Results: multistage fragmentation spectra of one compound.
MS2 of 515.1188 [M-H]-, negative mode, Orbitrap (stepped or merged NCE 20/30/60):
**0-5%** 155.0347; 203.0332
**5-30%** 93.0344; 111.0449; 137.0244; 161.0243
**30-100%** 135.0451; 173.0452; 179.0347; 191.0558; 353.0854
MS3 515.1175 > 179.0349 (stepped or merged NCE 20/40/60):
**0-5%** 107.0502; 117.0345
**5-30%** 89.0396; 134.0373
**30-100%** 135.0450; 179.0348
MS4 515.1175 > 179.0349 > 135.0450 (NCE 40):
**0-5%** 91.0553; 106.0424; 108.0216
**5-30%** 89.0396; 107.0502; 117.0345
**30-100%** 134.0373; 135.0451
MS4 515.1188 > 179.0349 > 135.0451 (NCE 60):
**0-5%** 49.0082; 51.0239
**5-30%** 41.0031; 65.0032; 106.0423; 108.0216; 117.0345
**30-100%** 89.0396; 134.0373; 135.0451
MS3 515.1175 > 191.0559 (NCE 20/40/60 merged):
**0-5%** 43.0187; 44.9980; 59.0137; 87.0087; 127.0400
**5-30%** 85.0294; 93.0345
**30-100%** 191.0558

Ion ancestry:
C25H23O12- -(C16H16O8)-> C9H7O4- -(CO2)-> C8H7O2-
C25H23O12- -(C16H16O8)-> C9H7O4- -(CO2)-> C8H7O2-
C25H23O12- -(C18H12O6)-> C7H11O6-
{"formula": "C25H24O12", "np_class": "Shikimates and Phenylpropanoids > Phenylpropanoids (C6-C3) > Cinnamic acids and derivatives", "smiles": "O=C(C=Cc1ccc(O)c(O)c1)OC1CC(O)(C(=O)O)CC(O)C1OC(=O)C=Cc1ccc(O)c(O)c1"}
